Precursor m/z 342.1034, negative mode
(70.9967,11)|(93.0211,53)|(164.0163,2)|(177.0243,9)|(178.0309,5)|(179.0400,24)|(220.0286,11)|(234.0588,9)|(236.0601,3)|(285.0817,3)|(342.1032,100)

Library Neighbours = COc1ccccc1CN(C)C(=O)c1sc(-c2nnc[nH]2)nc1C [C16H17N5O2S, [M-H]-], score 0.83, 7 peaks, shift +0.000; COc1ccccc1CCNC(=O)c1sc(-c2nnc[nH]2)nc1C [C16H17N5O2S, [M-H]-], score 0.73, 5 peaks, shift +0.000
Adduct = [M-H]-
Formula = C16H17N5O2S
Fragments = 220.0286 C8H6N5OS-, 177.0243 C7H5N4S-
Rdbe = 11
Smiles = n1c(-c2nnc[nH]2)sc(C(=O)N(C)Cc2cccc(OC)c2)c1C
Instrument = Bruker timsTOF Pro 2
Collision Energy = stepped 20/40/60 eV
Ccs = 180.8
